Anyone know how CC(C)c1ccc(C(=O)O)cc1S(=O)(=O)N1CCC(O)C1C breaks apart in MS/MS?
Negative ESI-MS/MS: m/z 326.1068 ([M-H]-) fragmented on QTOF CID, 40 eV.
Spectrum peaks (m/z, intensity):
183.0484 (100), 198.0596 (56), 254.0858 (55), 100.0767 (21), 98.0618 (10), 164.0387 (9), 64.9706 (6), 63.9628 (5)
CCS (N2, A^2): 174.5
